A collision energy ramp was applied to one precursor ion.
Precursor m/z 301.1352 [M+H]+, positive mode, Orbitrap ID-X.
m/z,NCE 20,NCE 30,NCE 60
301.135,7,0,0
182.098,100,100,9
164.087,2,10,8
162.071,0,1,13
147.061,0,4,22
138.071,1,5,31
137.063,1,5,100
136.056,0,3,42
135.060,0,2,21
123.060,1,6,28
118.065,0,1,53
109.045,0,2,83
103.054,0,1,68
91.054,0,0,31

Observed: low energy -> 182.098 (C10H13FNO+) base peak; high energy -> 137.063 (C8H8FN+) base peak.
Label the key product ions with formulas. 182.098 C10H13FNO+, 164.087 C10H11FN+, 162.071 C10H9FN+, 147.061 C10H8F+, 138.071 C8H9FN+, 137.063 C8H8FN+, 136.056 C8H7FN+, 135.060 C9H8F+. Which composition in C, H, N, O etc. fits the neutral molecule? C17H17FN2O2. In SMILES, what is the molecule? c1cccc(NC(=O)N2CCOC(c3ccc(F)cc3)C2)c1.
